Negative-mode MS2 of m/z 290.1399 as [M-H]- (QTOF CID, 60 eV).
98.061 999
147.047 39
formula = C16H21NO4
fragments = 98.061 C5H8NO-
rdbe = 7
smiles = COc1ccccc1CC(CNC(=O)C1CC1C)C(=O)O
